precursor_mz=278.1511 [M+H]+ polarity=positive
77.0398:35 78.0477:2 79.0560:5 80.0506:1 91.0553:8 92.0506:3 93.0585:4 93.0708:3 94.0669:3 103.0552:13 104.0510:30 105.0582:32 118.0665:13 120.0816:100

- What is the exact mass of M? 277.1426
- Formula: C14H19N3O3
- Peak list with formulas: 120.0816 C8H10N+; 118.0665 C8H8N+; 105.0582 C7H7N+; 104.0510 C7H6N+; 103.0552 C8H7+; 91.0553 C7H7+; 79.0560 C6H7+; 77.0398 C6H5+
- What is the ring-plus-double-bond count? 7
- Enter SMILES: CN(CC(=O)N1CC(O)CC1C(N)=O)c1ccccc1
- Name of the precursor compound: (2S,4R)-4-hydroxy-1-{2-[methyl(phenyl)amino]acetyl}pyrrolidine-2-carboxamide
- Instrument: Bruker timsTOF Pro 2
- Energy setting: 60 eV
